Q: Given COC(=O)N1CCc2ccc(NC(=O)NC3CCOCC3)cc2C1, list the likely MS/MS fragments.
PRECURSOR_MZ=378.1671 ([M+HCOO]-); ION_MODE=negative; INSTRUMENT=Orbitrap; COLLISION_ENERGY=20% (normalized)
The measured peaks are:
{44.998, 79}
{205.097, 62}
{332.160, 100}
